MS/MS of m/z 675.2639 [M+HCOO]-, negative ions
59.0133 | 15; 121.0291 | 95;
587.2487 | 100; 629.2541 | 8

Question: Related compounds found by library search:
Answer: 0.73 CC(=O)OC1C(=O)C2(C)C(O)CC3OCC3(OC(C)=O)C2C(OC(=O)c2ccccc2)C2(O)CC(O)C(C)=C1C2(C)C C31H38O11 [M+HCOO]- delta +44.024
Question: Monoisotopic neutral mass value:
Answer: 630.2676
Question: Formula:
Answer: C33H42O12
Question: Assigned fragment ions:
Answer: 587.2487 C31H39O11-, 121.0291 C7H5O2-, 59.0133 C2H3O2-
Question: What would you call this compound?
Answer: 9-Dihydro-13-acetylbaccatin III
Question: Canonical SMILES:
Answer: CC(=O)OC1CC2(O)C(OC(=O)c3ccccc3)C3C4(OC(C)=O)COC4CC(O)C3(C)C(O)C(OC(C)=O)C(=C1C)C2(C)C
Question: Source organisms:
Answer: Taxus wallichiana
Question: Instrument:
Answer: Orbitrap ID-X, MSn scans merged into one pseudo-MS2
Question: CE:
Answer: merged NCE 15/20/40/60
